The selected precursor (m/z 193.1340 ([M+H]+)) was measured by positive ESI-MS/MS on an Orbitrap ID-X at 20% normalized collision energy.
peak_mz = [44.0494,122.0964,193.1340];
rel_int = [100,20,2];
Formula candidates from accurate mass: C11H16N2O (+2.4 ppm), C8H17FN2O2 (-3.6 ppm). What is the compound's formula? C11H16N2O. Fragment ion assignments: 122.0964 C8H12N+, 44.0494 C2H6N+. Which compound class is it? Xylenes. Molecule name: tocainide. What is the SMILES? Cc1cccc(C)c1NC(=O)C(C)N.
